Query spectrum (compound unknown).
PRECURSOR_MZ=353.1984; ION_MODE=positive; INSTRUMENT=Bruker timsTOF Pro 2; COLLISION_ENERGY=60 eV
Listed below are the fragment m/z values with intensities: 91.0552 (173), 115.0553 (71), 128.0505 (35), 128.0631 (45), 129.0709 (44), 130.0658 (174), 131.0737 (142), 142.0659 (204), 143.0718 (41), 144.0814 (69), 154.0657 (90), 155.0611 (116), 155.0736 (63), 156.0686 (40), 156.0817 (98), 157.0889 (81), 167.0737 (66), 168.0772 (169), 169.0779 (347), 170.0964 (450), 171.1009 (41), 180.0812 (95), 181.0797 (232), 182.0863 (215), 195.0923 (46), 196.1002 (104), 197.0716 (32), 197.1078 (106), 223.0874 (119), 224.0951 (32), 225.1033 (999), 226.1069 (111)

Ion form [M+H]+; neutral M computed as 353.1984 - 1.0073 = 352.1911.
For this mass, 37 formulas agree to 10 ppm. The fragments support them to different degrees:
C11H26FN8O2P +3.1 ppm, 86%
C20H24N4O2 +3.4 ppm, 87%
C13H21FN10O +7.8 ppm, 87%
Fragment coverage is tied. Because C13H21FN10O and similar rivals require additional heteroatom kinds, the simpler C20H24N4O2 is chosen (+3.4 ppm; RDBE 11).
Interpreting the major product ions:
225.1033 C14H13N2O+, loss of C6H12N2O
223.0874 C14H11N2O+, loss of C6H14N2O
182.0863 C12H10N2+, loss of C8H15N2O2
169.0779 C11H9N2+, loss of C9H16N2O2
91.0552 C7H7+, loss of C13H18N4O2
Q: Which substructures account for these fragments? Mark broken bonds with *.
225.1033 *C(=O)c1nn(-c2ccccc2C)c2c1CCC2
223.0874 *C(=O)c1nn(-c2ccccc2C)c2c1CCC2
182.0863 *c1ccccc1-n1nc(*)c2c1CCC2
91.0552 *c1ccccc1C
The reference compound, Cc1ccccc1-n1nc(C(=O)N2CCC(C(N)=O)CC2)c2c1CCC2, has the formula C20H24N4O2.
